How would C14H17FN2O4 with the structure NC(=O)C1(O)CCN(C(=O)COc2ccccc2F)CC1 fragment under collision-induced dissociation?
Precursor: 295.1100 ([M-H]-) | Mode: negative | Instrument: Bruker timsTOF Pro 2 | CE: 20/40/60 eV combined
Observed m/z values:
90.0345	4
92.0501	6	C6H6N-
95.0296	2	C6H4F-
110.0411	57
111.0253	100	C6H4FO-
118.0300	15	C7H4NO-
120.0457	19	C7H6NO-
143.0822	10	C6H11N2O2-
148.0409	31	C8H6NO2-
151.0204	6	C8H4FO2-
168.0470	50	C8H7FNO2-
295.1108	50	C14H16FN2O4-
CCS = 169.2
